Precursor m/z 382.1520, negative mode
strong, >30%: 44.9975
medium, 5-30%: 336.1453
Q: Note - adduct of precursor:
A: [M+HCOO]-
Q: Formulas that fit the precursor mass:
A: C18H19N5O2 (-0.2 ppm), C10H20F5N5O2 (+0.2 ppm), C18H27NOS2 (+1.2 ppm), C12H24ClF4N3O (-1.8 ppm), C13H20ClN9 (+2.3 ppm); 18 CHNOPSFCl formulas within 5 ppm
Q: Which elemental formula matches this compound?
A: C18H19N5O2
Q: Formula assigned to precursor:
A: C19H20N5O4-
Q: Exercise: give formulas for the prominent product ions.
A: 336.1453 C18H18N5O2-
Q: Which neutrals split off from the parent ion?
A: CH2O2 (formic acid from the adduct) to 336.1453
Q: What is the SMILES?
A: CC(C)(C)c1ccc(Oc2nnnn2-c2ccc(C(N)=O)cc2)cc1
Q: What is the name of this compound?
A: 4-[5-(4-tert-butylphenoxy)-1H-tetraazol-1-yl]benzamide
Q: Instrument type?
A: Orbitrap ID-X
Q: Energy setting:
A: NCE 20%
